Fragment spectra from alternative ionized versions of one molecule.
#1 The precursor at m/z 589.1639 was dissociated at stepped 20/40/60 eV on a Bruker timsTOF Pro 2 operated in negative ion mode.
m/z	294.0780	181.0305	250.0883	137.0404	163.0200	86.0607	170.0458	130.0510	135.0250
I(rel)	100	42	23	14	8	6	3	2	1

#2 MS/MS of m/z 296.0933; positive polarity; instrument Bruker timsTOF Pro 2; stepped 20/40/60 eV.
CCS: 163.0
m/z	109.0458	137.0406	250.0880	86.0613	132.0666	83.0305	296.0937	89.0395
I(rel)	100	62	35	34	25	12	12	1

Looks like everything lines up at 295.0856 from 589.1639 as [2M-H]-; 295.0860 from 296.0933 as [M+H]+ neutral.
Q: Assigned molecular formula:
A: C14H14FNO5
Q: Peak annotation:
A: from the [2M-H]- precursor, 294.0780 C14H13FNO5-; 250.0883 C13H13FNO3-; 163.0200 C9H4FO2-; 137.0404 C8H6FO-; 86.0607 C4H8NO-
Q: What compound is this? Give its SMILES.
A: O=C(O)C1COCCN1C(=O)C1Cc2cc(F)ccc2O1
Q: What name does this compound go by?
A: 4-(5-fluoro-2,3-dihydro-1-benzofuran-2-carbonyl)morpholine-3-carboxylic acid
